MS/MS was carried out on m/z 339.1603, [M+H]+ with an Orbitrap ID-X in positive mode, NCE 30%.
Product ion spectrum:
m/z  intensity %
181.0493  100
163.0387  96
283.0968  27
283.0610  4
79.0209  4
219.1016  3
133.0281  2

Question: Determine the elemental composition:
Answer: C21H22O4
Question: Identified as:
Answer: 4-Hydroxyderricin
Question: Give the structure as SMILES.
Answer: COc1ccc(C(=O)C=Cc2ccc(O)cc2)c(O)c1CC=C(C)C
Question: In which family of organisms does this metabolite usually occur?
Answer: Apiaceae
